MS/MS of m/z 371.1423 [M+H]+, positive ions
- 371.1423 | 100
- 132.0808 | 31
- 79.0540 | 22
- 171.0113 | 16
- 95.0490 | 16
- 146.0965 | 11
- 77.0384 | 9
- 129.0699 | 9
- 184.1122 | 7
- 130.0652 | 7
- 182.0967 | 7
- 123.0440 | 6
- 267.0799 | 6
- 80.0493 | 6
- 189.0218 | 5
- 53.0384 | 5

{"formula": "C20H22N2O3S", "fragments": "171.0113 C7H7O3S+, 146.0965 C10H12N+, 132.0808 C9H10N+, 95.0490 C6H7O+, 79.0540 C6H7+", "diagnostic_ions": "77.0384 = phenyl", "groups": "methoxy; tertiary amine; sulfonamide; benzene ring; alkyne", "smiles": "COc1ccccc1S(=O)(=O)NCC#CCN1CCc2ccccc2C1", "instrument": "Orbitrap ID-X", "collision_energy": "NCE 20/45/60 merged"}
